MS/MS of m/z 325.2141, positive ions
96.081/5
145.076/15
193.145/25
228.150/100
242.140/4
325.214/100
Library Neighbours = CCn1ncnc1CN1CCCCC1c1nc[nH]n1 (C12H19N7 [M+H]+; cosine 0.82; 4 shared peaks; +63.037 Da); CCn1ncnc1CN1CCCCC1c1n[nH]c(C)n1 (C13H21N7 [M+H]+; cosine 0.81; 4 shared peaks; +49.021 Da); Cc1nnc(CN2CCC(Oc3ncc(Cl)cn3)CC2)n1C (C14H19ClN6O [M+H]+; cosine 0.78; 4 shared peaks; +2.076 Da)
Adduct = [M+H]+
Formula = C18H24N6
Precursor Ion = C18H25N6+
Smiles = Cc1nc(C)n(CC2CCCN2Cc2nc3ccccc3n2C)n1
Name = 2-({2-[(3,5-dimethyl-1H-1,2,4-triazol-1-yl)methyl]pyrrolidin-1-yl}methyl)-1-methyl-1H-1,3-benzodiazole
Instrument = Bruker timsTOF Pro 2
Collision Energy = 20 eV
Ccs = 175.8
